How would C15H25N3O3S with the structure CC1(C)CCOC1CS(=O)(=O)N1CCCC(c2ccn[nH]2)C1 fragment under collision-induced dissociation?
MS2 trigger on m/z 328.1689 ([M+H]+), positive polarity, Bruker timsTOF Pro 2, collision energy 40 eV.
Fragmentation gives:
67.0549	0.104 <C5H7+>
81.0455	0.101 <C4H5N2+>
83.0611	0.080 <C4H7N2+>
83.0861	0.119 <C6H11+>
95.0860	0.655 <C7H11+>
99.0809	0.936 <C6H11O+>
113.0967	0.334 <C7H13O+>
120.0686	0.200 <C7H8N2+>
121.0756	0.102 <C7H9N2+>
123.0924	0.121 <C7H11N2+>
135.0921	0.227 <C8H11N2+>
150.1031	0.282 <C8H12N3+>
152.1185	1.000 <C8H14N3+>
164.1188	0.095
180.0593	0.122 <C8H10N3S+>
214.0651	0.165 <C8H12N3O2S+>
